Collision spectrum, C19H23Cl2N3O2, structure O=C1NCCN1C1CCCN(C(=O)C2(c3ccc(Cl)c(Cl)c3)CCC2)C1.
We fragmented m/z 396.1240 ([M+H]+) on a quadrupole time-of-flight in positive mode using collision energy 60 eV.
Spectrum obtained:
peak	m/z (Th)	Height	annotation
1	84.082	0.35	C5H10N+
2	127.055	0.14	C10H7+
3	128.062	0.29	C10H8+
4	129.070	1.00	C10H9+
5	135.000	0.06	C8H4Cl+
6	136.008	0.26	C8H5Cl+
7	149.015	0.02	C9H6Cl+
8	158.977	0.52	C7H5Cl2+
9	163.031	0.19	C10H8Cl+
10	164.039	0.72	C10H9Cl+
11	170.130	0.03	C8H16N3O+
12	170.977	0.88	C8H5Cl2+
13	199.008	0.14	C10H9Cl2+
CCS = 182.9
